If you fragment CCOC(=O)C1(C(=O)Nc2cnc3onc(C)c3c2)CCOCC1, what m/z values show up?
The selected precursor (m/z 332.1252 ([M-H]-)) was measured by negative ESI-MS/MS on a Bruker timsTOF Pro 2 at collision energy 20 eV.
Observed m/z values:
129.056 3 C6H9O3-
157.087 100 C8H13O3-
160.016 17 C7H2N3O2-
317.102 13 C15H15N3O5-
332.126 46 C16H18N3O5-
CCS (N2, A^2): 180.5
